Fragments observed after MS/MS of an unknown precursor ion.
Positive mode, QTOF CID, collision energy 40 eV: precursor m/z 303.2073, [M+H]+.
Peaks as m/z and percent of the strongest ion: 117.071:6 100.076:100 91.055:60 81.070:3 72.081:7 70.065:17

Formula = C18H26N2O2
Smiles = C1(C(=O)NCC2(Cc3ccccc3)CCC2)CN(C)CCO1
